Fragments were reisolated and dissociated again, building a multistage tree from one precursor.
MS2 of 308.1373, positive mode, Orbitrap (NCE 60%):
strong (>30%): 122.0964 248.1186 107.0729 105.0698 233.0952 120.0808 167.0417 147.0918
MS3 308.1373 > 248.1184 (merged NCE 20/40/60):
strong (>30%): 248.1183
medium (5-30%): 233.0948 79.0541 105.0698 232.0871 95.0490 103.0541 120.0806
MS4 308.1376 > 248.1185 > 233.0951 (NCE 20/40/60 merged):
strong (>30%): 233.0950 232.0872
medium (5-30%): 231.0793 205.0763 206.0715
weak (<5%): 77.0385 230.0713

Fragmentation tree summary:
C16H17F3N3+ -(F3H3)-> C16H14N3+ -(CH3)-> C15H11N3+
{"adduct": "[M+H]+", "formula": "C16H16F3N3", "smiles": "Cc1cc(C)cc(NC(N)=Nc2ccccc2C(F)(F)F)c1", "name": "1A-116"}
